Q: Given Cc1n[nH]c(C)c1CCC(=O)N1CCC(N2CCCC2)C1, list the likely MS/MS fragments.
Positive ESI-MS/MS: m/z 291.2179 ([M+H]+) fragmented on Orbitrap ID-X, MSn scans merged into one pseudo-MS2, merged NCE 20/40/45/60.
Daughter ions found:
>30%	291.2181, 113.1072, 109.0759
5-30%	220.1446, 151.0865, 141.1385, 97.0759, 96.0806, 84.0807, 70.0650, 68.0493, 55.0178, 42.0338
<5%	263.1869, 105.0696, 72.0806, 55.0542, 53.0260, 52.0181
